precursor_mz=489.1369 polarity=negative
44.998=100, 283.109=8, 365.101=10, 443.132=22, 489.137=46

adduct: [M+HCOO]-
candidate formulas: C13H27F3N2O9S (-0.5 ppm), C24H22F2O6 (+0.6 ppm), C11H27ClF2N6O6S (+4.0 ppm), C24H25FO5S (-4.4 ppm), C18H24F4O8 (-4.6 ppm); 139 CHNOPSFCl formulas within 5 ppm
formula: C24H25FO5S
fragments: 443.132 C24H24FO5S-
class: Carbohydrates and carbohydrate conjugates
smiles: Cc1ccc(C2OC(CO)C(O)C(O)C2O)cc1Cc1ccc(-c2ccc(F)cc2)s1
name: Canagliflozin
instrument: Orbitrap ID-X, MSn scans merged into one pseudo-MS2
collision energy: NCE 15/20/40/60 merged
